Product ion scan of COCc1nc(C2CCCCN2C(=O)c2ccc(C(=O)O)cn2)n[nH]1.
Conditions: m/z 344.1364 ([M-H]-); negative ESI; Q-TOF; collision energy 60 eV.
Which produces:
| m/z | rel. int. | ion |
|---|---|---|
| 90.0332 | 30 |  |
| 94.0413 | 19 | C4H4N3- |
| 96.0562 | 75 | C4H6N3- |
| 106.0659 | 16 |  |
| 116.0499 | 22 |  |
| 120.0564 | 31 | C6H6N3- |
| 121.0415 | 26 | C6H5N2O- |
| 123.0560 | 31 |  |
| 132.0563 | 67 |  |
| 146.0725 | 30 | C8H8N3- |
| 147.0798 | 22 |  |
| 148.0867 | 37 |  |
| 152.0834 | 19 | C7H10N3O- |
| 162.0667 | 17 |  |
| 178.0979 | 100 |  |
| 193.1088 | 31 |  |
